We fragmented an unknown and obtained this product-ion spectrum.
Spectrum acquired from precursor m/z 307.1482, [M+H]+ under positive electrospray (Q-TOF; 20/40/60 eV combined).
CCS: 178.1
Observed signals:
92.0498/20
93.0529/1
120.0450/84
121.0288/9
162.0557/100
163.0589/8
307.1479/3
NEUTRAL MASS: 306.1402
FRAGMENTS: 162.0557 C9H8NO2+, 120.0450 C7H6NO+, 92.0498 C6H6N+
FORMULA: C16H22N2O2S
SMILES: CCSC1CCCC1NC(=O)c1ccc(NC(C)=O)cc1
NAME: 4-acetamido-N-[2-(ethylsulfanyl)cyclopentyl]benzamide
